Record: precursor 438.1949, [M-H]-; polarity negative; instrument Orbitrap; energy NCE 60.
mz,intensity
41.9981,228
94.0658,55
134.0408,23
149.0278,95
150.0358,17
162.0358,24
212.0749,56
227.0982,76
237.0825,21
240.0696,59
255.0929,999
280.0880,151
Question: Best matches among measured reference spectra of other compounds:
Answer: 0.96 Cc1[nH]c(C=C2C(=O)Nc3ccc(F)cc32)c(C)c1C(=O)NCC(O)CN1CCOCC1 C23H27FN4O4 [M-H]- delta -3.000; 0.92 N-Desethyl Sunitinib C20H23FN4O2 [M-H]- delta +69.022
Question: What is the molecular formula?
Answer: C23H26FN5O3
Question: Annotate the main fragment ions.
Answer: 227.0982 C14H12FN2-, 212.0749 C13H9FN2-, 94.0658 C6H8N-, 41.9981 CNO-
Question: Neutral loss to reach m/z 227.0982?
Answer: C9H13N3O3
Question: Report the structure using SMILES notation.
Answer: Cc1[nH]c(C=C2C(=O)Nc3ccc(F)cc32)c(C)c1C(=O)NC1CCN(C(=O)N(C)C)C1
Question: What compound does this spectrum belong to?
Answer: Vorolanib
